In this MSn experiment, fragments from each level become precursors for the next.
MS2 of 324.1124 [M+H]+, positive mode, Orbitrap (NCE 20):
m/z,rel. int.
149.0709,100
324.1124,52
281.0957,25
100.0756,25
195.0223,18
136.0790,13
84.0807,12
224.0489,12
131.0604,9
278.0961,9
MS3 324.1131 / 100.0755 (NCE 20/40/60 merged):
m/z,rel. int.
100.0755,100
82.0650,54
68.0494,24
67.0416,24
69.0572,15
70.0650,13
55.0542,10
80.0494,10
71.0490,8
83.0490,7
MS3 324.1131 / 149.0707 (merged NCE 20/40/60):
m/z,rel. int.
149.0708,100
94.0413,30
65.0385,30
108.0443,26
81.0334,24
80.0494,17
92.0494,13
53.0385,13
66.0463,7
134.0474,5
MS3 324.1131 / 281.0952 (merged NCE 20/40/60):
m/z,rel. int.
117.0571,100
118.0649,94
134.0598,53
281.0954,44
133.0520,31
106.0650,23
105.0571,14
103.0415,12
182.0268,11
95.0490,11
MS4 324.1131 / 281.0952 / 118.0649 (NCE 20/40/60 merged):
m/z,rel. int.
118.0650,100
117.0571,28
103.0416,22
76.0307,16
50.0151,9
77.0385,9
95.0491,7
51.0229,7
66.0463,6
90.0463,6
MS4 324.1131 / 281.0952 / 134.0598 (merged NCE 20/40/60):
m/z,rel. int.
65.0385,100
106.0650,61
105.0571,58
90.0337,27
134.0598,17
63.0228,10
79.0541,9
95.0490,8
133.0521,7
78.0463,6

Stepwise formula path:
C13H18N5O3S+, minus C8H8N4O2S gives C5H10NO+
FORMULA: C13H17N5O3S
SMILES: C1CN(S(=O)(=O)c2cccc(-c3nnnn3C)c2)CC1CO
